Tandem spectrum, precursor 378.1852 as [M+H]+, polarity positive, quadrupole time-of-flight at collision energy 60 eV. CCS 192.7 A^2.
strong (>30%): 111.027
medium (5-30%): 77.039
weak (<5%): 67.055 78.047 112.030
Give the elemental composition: C19H27N3O3S. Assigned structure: CCOC1(c2nc(C3CCCO3)no2)CCN(Cc2sccc2C)CC1.
